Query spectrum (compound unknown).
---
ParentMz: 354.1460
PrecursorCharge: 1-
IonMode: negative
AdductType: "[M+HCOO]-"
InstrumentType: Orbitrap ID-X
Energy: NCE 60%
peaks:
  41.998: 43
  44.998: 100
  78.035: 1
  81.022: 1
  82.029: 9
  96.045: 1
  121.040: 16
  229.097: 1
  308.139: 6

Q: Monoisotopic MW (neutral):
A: 309.1477
Q: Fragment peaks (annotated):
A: 308.139 C18H18N3O2-, 82.029 C4H4NO-, 41.998 CNO-
Q: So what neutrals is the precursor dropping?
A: CH2O2 (formic acid from the adduct) to 308.139
Q: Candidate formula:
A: C18H19N3O2
Q: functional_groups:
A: amide, lactam, benzene ring, pyridine
Q: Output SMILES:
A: O=C(NCC1CC(=O)N(Cc2ccccc2)C1)c1cccnc1
